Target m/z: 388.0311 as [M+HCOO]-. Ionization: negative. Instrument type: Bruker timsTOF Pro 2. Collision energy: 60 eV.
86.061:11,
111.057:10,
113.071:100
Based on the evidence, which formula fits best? C13H15BrFN3O2
Resolved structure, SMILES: C=CCNC(=O)CNC(=O)NCc1cc(F)cc(Br)c1
So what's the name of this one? 2-({[(3-bromo-5-fluorophenyl)methyl]carbamoyl}amino)-N-(prop-2-en-1-yl)acetamide
